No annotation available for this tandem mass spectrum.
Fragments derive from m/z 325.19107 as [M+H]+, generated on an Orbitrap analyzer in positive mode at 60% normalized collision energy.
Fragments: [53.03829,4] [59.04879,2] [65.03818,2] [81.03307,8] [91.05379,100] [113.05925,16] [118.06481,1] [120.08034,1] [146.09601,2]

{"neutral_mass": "324.1838", "precursor_ion": "C20H25N2O2+", "fragments": "113.05925 C6H9O2+, 91.05379 C7H7+, 81.03307 C5H5O+", "diagnostic_ions": "91.05379 = benzyl/tropylium", "formula": "C20H24N2O2", "rdbe": "10", "groups": "ester, methoxy, tertiary amine, aniline nitrogen, benzene ring, piperidine", "smiles": "COC(=O)C1(Nc2ccccc2)CCN(Cc2ccccc2)CC1"}
